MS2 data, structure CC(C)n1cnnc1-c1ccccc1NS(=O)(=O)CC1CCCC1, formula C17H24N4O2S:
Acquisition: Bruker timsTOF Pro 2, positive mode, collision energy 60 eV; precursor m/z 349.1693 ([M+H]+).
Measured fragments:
<peaks>
(201.1142, 0.23),
(187.0997, 0.07),
(186.1021, 0.09),
(160.0753, 1.00),
(134.0719, 0.09),
(133.0644, 0.07),
(131.0610, 0.66),
(119.0609, 0.26),
(118.0657, 0.04),
(118.0531, 0.11),
(106.0651, 0.03),
(104.0498, 0.17),
(92.0495, 0.03)
</peaks>
Collision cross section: 182.9
